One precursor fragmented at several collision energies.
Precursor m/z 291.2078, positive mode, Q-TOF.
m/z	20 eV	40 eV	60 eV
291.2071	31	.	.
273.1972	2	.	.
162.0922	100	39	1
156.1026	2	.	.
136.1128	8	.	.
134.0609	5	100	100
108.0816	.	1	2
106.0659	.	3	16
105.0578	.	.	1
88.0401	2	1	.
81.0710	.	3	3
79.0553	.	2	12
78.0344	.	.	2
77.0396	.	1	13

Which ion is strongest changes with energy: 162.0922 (C10H12NO+) at the low end, 134.0609 (C8H8NO+) at the high end.
Which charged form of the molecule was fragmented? [M+H]+. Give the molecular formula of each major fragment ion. 162.0922 C10H12NO+, 134.0609 C8H8NO+, 106.0659 C7H8N+, 79.0553 C6H7+, 77.0396 C6H5+. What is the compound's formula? C17H26N2O2. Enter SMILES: CN(C(=O)c1ccn(C)c1C1CCC1)C1CCCCC1O. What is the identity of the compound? 2-cyclobutyl-N-[(1R,2R)-2-hydroxycyclohexyl]-N,1-dimethyl-1H-pyrrole-3-carboxamide.
